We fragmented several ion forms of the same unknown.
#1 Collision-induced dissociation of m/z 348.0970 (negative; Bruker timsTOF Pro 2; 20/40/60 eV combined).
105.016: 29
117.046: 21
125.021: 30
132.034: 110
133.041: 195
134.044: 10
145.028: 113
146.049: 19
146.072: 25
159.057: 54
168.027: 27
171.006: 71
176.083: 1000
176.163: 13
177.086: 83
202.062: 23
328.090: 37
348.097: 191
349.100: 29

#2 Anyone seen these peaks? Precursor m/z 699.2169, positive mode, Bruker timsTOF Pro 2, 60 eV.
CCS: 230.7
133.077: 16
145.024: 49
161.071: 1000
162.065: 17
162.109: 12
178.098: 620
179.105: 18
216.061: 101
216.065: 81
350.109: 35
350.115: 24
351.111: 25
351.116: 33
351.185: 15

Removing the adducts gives 349.1043 from 348.0970 as [M-H]-, 349.1048 from 699.2169 as [2M+H]+.
Molecular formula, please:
C17H14F3N3O2
MS2 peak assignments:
from the [2M+H]+ precursor, 178.098 C9H12N3O+; 161.071 C9H9N2O+
SMILES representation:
c1(F)cc(F)c(F)cc1CC(=O)NCCn1c(=O)[nH]c2ccccc21
Compound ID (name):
N-[2-(2-oxo-2,3-dihydro-1H-1,3-benzodiazol-1-yl)ethyl]-2-(2,4,5-trifluorophenyl)acetamide
